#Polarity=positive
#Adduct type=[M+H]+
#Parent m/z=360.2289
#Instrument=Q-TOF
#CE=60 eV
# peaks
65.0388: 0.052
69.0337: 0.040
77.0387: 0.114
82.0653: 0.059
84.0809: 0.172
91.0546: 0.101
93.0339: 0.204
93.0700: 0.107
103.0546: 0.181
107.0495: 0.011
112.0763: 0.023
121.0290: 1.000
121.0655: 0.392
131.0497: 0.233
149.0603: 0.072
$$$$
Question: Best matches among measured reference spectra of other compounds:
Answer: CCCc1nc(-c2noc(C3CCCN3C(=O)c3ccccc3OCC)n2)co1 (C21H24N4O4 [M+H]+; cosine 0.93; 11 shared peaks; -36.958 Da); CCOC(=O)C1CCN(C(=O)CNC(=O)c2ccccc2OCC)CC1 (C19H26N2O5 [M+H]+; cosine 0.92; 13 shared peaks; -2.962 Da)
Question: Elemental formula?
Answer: C20H29N3O3
Question: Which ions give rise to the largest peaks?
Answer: 131.0497 C9H7O+; 121.0655 C8H9O+; 121.0290 C7H5O2+; 103.0546 C8H7+; 93.0700 C7H9+; 93.0339 C6H5O+; 84.0809 C5H10N+; 77.0387 C6H5+
Question: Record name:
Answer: N-(1-{[(2-ethoxyphenyl)formamido]methyl}cyclobutyl)-1-methylpyrrolidine-3-carboxamide
Question: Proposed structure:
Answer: C1CCC1(CNC(=O)c1ccccc1OCC)NC(=O)C1CCN(C)C1
